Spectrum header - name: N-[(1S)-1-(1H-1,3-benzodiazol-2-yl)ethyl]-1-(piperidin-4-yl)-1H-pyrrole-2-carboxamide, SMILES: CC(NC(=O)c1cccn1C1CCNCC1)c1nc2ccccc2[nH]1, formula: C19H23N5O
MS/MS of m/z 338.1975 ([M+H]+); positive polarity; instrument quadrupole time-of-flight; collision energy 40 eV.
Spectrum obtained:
82.065 100
145.077 67
96.045 6
188.082 5
80.050 5
84.081 4
177.103 3
67.042 2
